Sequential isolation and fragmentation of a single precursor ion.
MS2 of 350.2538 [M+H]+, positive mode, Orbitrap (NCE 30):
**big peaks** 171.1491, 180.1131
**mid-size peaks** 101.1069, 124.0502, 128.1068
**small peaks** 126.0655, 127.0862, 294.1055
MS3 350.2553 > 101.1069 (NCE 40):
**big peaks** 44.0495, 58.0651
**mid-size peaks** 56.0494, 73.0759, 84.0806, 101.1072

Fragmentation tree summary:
C18H32N5O2+ -(C13H19N3O2)-> C5H13N2+
formula: C18H31N5O2
name: N-[1-(butan-2-yl)-5-methyl-1H-pyrazol-3-yl]-4-(2-methylpropanoyl)-1,4-diazepane-1-carboxamide
smiles: CCC(C)n1nc(NC(=O)N2CCCN(C(=O)C(C)C)CC2)cc1C
